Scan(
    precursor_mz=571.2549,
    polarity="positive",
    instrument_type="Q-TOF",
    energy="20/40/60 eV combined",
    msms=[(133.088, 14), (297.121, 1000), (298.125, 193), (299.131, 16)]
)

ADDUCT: [2M+Na]+
NEUTRAL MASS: 274.1317
FORMULA: C15H18N2O3
PRECURSOR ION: C30H36N4NaO6+
SMILES: COC(=O)NCC(=O)N1Cc2ccccc2C2(CC2)C1
